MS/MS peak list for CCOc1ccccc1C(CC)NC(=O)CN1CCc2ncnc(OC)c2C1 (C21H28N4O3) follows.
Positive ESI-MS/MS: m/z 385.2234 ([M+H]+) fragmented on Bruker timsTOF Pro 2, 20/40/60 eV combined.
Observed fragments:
strong (>30%): 107.0495 [C7H7O+] 135.0811 [C9H11O+] 163.1124 [C11H15O+] 178.0980 [C9H12N3O+]
medium (5-30%): 91.0545 [C7H7+] 137.0717 [C7H9N2O+] 223.1195 [C10H15N4O2+] 385.2244 [C21H29N4O3+]
weak (<5%): 77.0390 [C6H5+] 79.0545 [C6H7+] 96.0449 [C5H6NO+] 117.0705 [C9H9+] 121.0651 [C8H9O+] 134.0729 [C7H8N3+] 149.0715 [C8H9N2O+]
CCS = 201.6
